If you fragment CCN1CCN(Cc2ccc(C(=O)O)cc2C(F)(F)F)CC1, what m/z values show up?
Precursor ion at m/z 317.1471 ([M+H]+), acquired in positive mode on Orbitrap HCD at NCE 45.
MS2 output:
Major (30-100%): 58.0647 [C3H8N+] 72.0803 [C4H10N+]
Moderate (5-30%): 57.0569 [C3H7N+] 71.0724 [C4H9N+] 99.0911 [C5H11N2+] 113.1068 [C6H13N2+] 114.1146 [C6H14N2+] 203.0312 [C9H6F3O2+] 317.1471 [C15H20F3N2O2+]
Minor (0-5%): 44.0492 [C2H6N+] 56.0491 [C3H6N+] 84.0803 [C5H10N+] 226.0671 [C11H10F2NO2+] 246.0733 [C11H11F3NO2+] 257.1283 [C15H17N2O2+]
